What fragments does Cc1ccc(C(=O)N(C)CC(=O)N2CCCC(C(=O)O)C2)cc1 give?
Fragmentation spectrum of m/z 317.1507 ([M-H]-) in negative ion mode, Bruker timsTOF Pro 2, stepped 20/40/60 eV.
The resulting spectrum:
128.0717 100 C6H10NO2-
317.1510 77 C17H21N2O4-
273.1612 45 C16H21N2O2-
160.0768 15 C10H10NO-
166.0750 14 C8H10N2O2-
181.0981 13 C9H13N2O2-
162.0920 11 C10H12NO-
91.0553 8 C7H7-
145.0528 7
147.0681 3
Collision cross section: 178.0
